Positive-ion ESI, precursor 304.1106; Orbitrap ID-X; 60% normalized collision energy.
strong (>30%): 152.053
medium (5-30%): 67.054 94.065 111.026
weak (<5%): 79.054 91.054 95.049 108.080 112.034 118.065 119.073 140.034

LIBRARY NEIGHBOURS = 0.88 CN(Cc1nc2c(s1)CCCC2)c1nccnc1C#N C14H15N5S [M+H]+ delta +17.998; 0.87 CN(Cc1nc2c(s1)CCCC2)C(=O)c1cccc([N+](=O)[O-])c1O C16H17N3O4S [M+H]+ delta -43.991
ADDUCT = [M+H]+
FORMULA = C15H17N3O2S
GROUPS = amide, pyridine, thiazole
SMILES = CN(Cc1nc2c(s1)CCCC2)C(=O)c1ccc[nH]c1=O
